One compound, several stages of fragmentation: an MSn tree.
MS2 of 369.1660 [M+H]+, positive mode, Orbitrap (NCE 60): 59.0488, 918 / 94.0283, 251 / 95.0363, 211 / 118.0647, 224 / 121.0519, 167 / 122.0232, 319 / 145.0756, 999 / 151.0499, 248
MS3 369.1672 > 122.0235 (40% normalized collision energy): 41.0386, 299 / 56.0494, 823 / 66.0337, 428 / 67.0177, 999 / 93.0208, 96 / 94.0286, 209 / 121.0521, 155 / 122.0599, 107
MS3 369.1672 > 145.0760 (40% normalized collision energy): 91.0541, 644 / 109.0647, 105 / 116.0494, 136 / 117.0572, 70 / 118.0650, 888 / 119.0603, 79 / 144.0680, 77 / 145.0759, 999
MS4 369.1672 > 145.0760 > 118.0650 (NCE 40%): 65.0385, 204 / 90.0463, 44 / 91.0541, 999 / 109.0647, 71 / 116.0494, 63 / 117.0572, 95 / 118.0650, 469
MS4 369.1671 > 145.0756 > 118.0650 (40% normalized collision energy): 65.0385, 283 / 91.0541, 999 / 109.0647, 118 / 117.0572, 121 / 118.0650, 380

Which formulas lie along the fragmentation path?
C18H21N6O3+ -(C12H17N5O)-> C6H4NO2+
C18H21N6O3+ -(C9H12N4O3)-> C9H9N2+ -(CHN)-> C8H8N+
C18H21N6O3+ -(C9H12N4O3)-> C9H9N2+ -(CHN)-> C8H8N+
Which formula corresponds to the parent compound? C18H20N6O3. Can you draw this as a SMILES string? COCCOc1cc(C(=O)NCc2nnnn2-c2ccc(C)cc2)ccn1.
